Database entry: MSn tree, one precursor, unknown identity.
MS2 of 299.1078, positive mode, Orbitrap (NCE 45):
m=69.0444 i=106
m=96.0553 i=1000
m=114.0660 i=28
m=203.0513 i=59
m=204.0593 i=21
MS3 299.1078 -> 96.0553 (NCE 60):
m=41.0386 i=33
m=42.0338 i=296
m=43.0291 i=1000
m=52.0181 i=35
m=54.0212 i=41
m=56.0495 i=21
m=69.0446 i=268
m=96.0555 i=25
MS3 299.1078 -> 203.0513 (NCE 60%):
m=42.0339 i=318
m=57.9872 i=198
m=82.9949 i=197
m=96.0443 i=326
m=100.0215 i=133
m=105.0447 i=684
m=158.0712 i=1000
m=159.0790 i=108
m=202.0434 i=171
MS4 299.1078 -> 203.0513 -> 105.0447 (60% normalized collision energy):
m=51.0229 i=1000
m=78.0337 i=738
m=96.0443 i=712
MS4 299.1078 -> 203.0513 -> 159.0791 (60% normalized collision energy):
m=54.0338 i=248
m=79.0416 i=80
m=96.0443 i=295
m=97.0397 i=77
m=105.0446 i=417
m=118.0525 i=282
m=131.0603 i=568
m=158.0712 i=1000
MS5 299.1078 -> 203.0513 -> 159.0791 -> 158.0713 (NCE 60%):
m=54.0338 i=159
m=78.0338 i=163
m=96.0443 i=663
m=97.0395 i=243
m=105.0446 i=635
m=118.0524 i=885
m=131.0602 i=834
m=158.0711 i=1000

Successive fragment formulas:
C14H15N6S+ -(C10H9N3S)-> C4H6N3+
C14H15N6S+ -(C4H6N3)-> C10H9N3S+ -(CS)-> C9H9N3+ -(H)-> C9H8N3+
Ionized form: [M+H]+. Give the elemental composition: C14H14N6S. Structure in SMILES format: Cc1cc(SCc2cnn(C)n2)nc(-c2ccccn2)n1.
